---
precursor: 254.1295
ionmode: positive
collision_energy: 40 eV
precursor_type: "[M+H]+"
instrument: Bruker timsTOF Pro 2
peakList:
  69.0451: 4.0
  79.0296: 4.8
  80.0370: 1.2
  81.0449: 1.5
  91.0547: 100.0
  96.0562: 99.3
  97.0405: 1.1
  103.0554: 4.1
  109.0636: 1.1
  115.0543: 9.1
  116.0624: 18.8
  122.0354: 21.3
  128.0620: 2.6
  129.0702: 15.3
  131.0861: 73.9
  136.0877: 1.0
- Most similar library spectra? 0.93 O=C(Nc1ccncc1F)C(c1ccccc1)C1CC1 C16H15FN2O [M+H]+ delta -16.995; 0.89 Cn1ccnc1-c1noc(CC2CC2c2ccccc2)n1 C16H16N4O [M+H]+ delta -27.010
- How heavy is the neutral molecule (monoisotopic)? 253.1215
- Elemental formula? C15H15N3O
- What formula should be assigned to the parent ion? C15H16N3O+
- Assign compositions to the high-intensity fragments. 131.0861 C10H11+; 96.0562 C4H6N3+; 91.0547 C7H7+
- Seeing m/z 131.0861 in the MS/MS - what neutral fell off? C5H5N3O
- Which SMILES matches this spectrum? O=C(Nc1cnccn1)C(c1ccccc1)C1CC1
